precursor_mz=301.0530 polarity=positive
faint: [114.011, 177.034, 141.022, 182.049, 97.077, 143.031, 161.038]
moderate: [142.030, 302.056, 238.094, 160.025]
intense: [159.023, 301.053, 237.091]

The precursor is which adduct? [M+H]+. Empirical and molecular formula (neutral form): C11H13ClN4O2S. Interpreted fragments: 159.023 C5H7N2O2S+; 114.011 C5H5ClN+; 97.077 C5H9N2+. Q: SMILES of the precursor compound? Cc1nc(S(=O)(=O)N(C)c2ccc(Cl)cn2)cn1C. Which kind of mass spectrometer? Bruker timsTOF Pro 2. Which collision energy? 20 eV. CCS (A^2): 162.9.
